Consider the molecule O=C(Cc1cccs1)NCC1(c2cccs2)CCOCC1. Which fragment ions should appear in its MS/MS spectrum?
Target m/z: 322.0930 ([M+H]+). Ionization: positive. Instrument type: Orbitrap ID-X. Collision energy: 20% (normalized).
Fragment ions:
| m/z | rel. int. | ion |
|---|---|---|
| 83.0489 | 7 | C5H7O+ |
| 97.0106 | 11 | C5H5S+ |
| 97.0646 | 19 | C6H9O+ |
| 111.0261 | 3 | C6H7S+ |
| 125.0054 | 18 | C6H5OS+ |
| 126.0370 | 29 | C6H8NS+ |
| 135.0262 | 19 | C8H7S+ |
| 137.0418 | 17 | C8H9S+ |
| 142.0319 | 66 | C6H8NOS+ |
| 154.0319 | 26 | C7H8NOS+ |
| 163.0575 | 25 | C10H11S+ |
| 181.0681 | 27 | C10H13OS+ |
| 198.0945 | 11 | C10H16NOS+ |
| 208.0790 | 12 | C11H14NOS+ |
| 238.0894 | 17 | C12H16NO2S+ |
| 322.0926 | 100 | C16H20NO2S2+ |
